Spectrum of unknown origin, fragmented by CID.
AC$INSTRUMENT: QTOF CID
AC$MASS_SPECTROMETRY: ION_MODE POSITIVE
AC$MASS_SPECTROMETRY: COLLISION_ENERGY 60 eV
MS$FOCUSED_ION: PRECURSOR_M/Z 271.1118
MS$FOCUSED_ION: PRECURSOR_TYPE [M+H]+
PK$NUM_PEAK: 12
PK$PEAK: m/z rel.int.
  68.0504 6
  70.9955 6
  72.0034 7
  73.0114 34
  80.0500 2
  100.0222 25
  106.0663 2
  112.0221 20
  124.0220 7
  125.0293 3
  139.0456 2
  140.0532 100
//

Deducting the [M+H]+ adduct from the precursor gives 271.1118 - 1.0073 = 270.1045 Da.
28 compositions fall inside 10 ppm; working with C12H18N2O3S (+2.6 ppm; RDBE 5).
Product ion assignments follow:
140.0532 C7H10NS+, loss of C5H9NO3
125.0293 C6H7NS+, loss of C6H12NO3
124.0220 C6H6NS+, loss of C6H13NO3
100.0222 C4H6NS+, loss of C8H13NO3
68.0504 C4H6N+, loss of C8H13NO3S
Result: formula C12H18N2O3S, SMILES Cc1csc(C(C)(C)NC(=O)C2COCCO2)n1
